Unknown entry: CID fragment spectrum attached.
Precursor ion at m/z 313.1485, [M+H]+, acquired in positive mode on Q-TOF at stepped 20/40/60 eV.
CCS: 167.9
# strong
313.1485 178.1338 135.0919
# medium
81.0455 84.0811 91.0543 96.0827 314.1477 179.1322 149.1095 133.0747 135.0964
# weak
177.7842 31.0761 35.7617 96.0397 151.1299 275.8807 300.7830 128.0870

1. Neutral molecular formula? C17H20N4S
2. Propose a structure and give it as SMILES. c1ccc2sc(CN3CCC(Cc4c[nH]cn4)CC3)nc2c1
